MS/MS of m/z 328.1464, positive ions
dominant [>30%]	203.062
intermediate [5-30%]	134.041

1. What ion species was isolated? [M+H-NH3]+
2. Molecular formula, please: C18H21FN4O2
3. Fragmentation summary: 203.062 C11H8FN2O+
4. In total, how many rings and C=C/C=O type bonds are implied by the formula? 10
5. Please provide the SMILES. CN(C(=O)c1cc(-c2ccc(F)cc2)n(C)n1)C1(C(N)=O)CCCC1
6. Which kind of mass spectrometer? Bruker timsTOF Pro 2
7. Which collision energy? 40 eV
8. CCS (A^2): 177.6
